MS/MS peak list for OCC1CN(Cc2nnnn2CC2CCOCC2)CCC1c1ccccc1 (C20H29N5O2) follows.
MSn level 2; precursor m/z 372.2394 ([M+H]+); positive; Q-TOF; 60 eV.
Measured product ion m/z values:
mz,intensity
74.061,26
91.055,51
100.076,38
115.055,39
117.070,21
128.063,100
143.086,24
204.139,27
